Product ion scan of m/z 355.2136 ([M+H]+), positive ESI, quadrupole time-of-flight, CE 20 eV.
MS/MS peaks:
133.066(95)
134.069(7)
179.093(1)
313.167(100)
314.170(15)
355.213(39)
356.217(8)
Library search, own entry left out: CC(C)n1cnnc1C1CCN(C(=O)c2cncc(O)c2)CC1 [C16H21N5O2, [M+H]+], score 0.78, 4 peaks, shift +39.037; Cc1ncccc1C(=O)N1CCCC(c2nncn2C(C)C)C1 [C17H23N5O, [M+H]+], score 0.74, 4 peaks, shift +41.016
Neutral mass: 354.2056
What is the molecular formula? C20H26N4O2
Formula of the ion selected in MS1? C20H27N4O2+
Give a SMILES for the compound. CCc1ccc(C(=O)N2CCN(C(=O)c3ccnn3C(C)C)CC2)cc1
Compound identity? 1-(4-ethylbenzoyl)-4-[1-(propan-2-yl)-1H-pyrazole-5-carbonyl]piperazine
